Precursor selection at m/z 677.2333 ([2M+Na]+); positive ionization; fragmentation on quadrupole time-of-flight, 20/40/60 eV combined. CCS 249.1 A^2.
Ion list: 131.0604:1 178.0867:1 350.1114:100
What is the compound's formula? C17H17N3O4. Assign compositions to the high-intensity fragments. 350.1114 C17H17N3NaO4+. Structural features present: amide, benzene ring, pyridine. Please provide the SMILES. Cc1cccc(NC(=O)CCNC(=O)c2ccc3c(c2)OCO3)n1.
